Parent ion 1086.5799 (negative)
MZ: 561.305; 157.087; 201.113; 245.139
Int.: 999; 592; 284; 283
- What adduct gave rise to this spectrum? [M+HCOO]-
- From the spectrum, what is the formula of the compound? C53H87NO19
- Annotated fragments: 245.139 C12H21O5-; 201.113 C10H17O4-; 157.087 C8H13O3-
- Natural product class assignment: Polyketides / Macrolides / Tylosins
- Give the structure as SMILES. CCC1OC(=O)CC(OC(C)=O)C(C)C(OC2OC(C)C(OC3CC(C)(O)C(OC(=O)CC(C)C)C(C)O3)C(N(C)C)C2O)C(CC=O)CC(C)C(=O)C=CC(C)=CC1COC1OC(C)C(O)C(OC)C1OC
- Substance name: Tylvalosin
- Which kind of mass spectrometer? Orbitrap ID-X
- CE: 15% (normalized)
